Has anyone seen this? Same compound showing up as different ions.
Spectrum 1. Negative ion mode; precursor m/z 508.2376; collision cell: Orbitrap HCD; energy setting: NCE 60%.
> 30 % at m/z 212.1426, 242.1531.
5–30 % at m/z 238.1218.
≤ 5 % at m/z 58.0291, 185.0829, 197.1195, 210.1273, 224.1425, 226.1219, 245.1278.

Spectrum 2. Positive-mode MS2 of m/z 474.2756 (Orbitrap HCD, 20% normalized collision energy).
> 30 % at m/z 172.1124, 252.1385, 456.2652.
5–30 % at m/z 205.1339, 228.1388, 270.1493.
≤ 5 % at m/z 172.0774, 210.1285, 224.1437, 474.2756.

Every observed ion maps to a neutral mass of 473.2682 from 508.2376 as [M+Cl]-; 473.2683 from 474.2756 as [M+H]+.
1. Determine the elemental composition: C29H35N3O3
2. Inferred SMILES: c1cccc(CN2CC(CNC(=O)CC3(CC)OCCc4c3[nH]c3c(CC)cccc43)CC2=O)c1
